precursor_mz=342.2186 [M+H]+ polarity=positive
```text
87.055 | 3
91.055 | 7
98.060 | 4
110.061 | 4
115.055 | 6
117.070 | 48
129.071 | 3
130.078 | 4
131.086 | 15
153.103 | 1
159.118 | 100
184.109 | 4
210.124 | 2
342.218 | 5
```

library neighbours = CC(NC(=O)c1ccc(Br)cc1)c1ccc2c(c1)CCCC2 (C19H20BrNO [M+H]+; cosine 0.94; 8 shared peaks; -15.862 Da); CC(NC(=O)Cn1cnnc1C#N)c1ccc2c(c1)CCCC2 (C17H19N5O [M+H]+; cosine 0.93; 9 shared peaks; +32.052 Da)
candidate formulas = C10H28FN9OS (-2.4 ppm), C19H32ClNO2 (-2.4 ppm), C20H27N3O2 (+2.9 ppm), C15H25F2N7 (-7.7 ppm); 28 CHNOPSFCl formulas within 10 ppm
formula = C20H27N3O2
diagnostic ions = 91.055 = benzyl/tropylium
smiles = Cc1noc(C)c1CN(C)C(=O)NC(C)c1ccc2c(c1)CCCC2
instrument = Bruker timsTOF Pro 2
collision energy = stepped 20/40/60 eV
ccs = 184.8
